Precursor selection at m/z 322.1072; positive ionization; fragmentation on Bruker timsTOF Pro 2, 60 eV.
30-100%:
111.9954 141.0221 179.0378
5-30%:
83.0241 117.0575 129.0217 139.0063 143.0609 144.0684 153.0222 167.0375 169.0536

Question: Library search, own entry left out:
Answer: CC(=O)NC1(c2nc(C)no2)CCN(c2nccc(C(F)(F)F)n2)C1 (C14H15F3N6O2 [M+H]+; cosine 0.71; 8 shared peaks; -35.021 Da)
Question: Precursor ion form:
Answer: [M+H]+
Question: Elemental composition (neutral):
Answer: C14H16ClN5O2
Question: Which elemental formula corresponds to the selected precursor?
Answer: C14H17ClN5O2+
Question: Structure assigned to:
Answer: N-[1-(3-chloropyridin-2-yl)-3-(3-methyl-1,2,4-oxadiazol-5-yl)pyrrolidin-3-yl]acetamide
Question: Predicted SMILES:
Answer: CC(=O)NC1(c2nc(C)no2)CCN(c2ncccc2Cl)C1
